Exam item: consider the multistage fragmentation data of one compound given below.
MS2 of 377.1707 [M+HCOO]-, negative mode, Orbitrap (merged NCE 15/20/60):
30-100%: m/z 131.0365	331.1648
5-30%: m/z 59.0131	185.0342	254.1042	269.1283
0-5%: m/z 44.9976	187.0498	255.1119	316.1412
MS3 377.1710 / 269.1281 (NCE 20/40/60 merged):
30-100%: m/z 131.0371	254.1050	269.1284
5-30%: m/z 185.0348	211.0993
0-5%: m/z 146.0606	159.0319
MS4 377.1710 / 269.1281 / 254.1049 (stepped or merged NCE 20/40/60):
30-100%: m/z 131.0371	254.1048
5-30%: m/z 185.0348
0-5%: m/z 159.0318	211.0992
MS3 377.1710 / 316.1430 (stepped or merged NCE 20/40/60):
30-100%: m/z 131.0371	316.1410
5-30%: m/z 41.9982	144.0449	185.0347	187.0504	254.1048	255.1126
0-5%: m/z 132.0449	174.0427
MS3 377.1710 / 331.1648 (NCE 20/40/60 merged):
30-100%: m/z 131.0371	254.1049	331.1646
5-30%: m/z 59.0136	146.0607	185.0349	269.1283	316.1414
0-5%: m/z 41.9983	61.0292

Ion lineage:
C19H25N2O6-, minus C3H8O4 gives C16H17N2O2-, minus CH3 gives C15H14N2O2-
C19H25N2O6-, minus C2H5O2 gives C17H20N2O4-
C19H25N2O6-, minus CH2O2 gives C18H23N2O4-
- MolecularFormula: C18H24N2O4
- Structure, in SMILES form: COc1ccc2cc(C(=O)NCC3(OCCO)CCCC3)[nH]c2c1
